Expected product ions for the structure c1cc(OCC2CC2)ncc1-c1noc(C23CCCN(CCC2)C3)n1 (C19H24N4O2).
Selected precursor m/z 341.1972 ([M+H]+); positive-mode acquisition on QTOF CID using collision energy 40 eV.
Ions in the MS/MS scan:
strong (>30%): 287.150 [C15H19N4O2+] 124.113 [C8H14N+]
medium (5-30%): 341.197 [C19H25N4O2+] 202.098 [C11H12N3O+] 148.051 [C7H6N3O+] 136.051 [C6H6N3O+] 110.097 [C7H12N+] 97.089 [C6H11N+] 96.081 [C6H10N+] 84.081 [C5H10N+]
weak (<5%): 152.107 95.086 [C7H11+] 83.073 [C5H9N+] 82.066 [C5H8N+]
CCS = 199.6
